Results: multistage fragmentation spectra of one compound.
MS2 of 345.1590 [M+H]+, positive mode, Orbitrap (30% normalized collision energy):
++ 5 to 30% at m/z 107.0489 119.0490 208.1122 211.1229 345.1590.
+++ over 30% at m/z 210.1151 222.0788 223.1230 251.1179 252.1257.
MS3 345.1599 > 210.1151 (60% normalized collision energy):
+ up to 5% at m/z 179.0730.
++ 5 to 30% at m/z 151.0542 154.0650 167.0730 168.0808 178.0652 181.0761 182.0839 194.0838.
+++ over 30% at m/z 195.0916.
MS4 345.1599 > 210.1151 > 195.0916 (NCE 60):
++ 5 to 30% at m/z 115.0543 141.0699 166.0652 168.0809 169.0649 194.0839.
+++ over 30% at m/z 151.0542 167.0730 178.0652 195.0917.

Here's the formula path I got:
C22H21N2O2+ -(C8H7O2)-> C14H14N2+ -(CH3)-> C13H11N2+
formula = C22H20N2O2
smiles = CCn1c2ccccc2c2cc(NC(=O)COc3ccccc3)ccc21
